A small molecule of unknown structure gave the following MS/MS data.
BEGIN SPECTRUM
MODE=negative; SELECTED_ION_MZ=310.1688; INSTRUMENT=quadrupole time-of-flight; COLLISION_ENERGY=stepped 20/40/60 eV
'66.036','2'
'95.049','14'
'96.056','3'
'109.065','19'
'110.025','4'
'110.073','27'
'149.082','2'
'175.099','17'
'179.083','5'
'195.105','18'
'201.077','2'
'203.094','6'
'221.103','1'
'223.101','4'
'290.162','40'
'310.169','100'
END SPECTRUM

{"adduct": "[M-H]-", "neutral_mass": "311.1758", "precursor_ion": "C14H21FN5O2-", "neutral_losses": "FH (hydrogen fluoride) to 290.162", "formula": "C14H22FN5O2", "groups": "amide; tertiary amine; morpholine; pyrrolidine", "smiles": "CCc1nc(CN2CC(F)CC2C(=O)N2CCOCC2)n[nH]1"}
